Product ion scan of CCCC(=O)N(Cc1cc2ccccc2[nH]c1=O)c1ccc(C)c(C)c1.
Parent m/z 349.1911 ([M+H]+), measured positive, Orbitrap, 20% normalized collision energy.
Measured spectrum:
weak | 331.180
medium | 261.138
strong | 158.060	279.149	349.191
